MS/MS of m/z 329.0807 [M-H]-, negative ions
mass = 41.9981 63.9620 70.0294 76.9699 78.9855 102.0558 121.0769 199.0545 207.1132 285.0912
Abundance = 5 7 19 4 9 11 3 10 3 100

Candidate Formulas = C14H11FN6O3 (+0.9 ppm), C13H18N2O6S (-1.8 ppm), C9H11F5N6O2 (+4.9 ppm); 43 CHNOPSFCl formulas within 5 ppm
Formula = C13H18N2O6S
Precursor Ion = C13H17N2O6S-
Neutral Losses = CO2 (carbon dioxide) to 285.0912
Rdbe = 6
Groups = carboxylic acid; amide; methoxy; aniline nitrogen; sulfonamide; benzene ring
Smiles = COC(C)(C(=O)O)C(=O)NCc1ccccc1NS(C)(=O)=O
Instrument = Orbitrap ID-X
Collision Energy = NCE 15/20/60 merged
